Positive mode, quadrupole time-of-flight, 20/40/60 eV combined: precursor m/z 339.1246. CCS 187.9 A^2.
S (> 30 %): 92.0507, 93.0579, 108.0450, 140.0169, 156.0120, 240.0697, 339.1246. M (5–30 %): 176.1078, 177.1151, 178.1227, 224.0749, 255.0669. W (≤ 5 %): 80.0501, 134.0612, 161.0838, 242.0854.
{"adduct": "[M+H]+", "formula": "C13H18N6O3S", "smiles": "CC(C)CC(=O)Nc1ccc(S(=O)(=O)Nc2nnn(C)n2)cc1"}
